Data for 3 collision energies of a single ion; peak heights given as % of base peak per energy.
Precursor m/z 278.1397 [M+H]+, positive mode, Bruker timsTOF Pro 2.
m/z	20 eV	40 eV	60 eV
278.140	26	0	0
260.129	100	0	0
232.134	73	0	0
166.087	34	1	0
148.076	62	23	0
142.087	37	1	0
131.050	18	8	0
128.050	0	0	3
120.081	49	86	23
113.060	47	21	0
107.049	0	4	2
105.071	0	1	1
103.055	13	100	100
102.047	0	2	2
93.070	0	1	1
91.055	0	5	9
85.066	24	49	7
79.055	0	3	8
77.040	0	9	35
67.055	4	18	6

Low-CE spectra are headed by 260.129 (C15H18NO3+); high-CE spectra are headed by 103.055 (C8H7+).
Question: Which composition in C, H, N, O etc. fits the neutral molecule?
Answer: C15H19NO4
Question: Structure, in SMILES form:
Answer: O=C(NCC(C(=O)O)c1ccccc1)C1CCCOC1
